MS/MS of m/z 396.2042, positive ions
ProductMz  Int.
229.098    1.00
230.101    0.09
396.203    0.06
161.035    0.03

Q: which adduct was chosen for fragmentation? [M+H]+. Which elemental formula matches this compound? C21H25N5O3. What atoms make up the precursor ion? C21H26N5O3+. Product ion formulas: 229.098 C13H13N2O2+, 161.035 C8H5N2O2+. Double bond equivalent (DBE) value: 12. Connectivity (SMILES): Cc1nc(C2(NC(=O)c3ccc4c(c3)[nH]c(=O)n4C3CCCC3)CCCC2)no1. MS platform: Bruker timsTOF Pro 2. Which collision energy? 20 eV.
